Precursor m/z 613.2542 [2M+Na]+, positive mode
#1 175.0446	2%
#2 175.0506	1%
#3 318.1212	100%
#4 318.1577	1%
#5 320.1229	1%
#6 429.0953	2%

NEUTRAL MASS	295.1321
FORMULA	C17H17N3O2
FRAGMENTS	318.1212 C17H17N3NaO2+
SMILES	O=C(Cn1ccc(C)c(C#N)c1=O)NCc1cccc(C)c1
INSTRUMENT	Bruker timsTOF Pro 2
COLLISION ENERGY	stepped 20/40/60 eV
CCS	236.4
